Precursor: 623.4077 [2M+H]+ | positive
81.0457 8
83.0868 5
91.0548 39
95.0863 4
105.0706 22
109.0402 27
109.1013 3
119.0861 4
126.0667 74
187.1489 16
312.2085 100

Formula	C19H25N3O
Diagnostic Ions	91.0548 = benzyl/tropylium
Smiles	O=C(Cc1ccn[nH]1)NC(CC1CCCCC1)c1ccccc1
Instrument	Bruker timsTOF Pro 2
Collision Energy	stepped 20/40/60 eV
Ccs	263.5
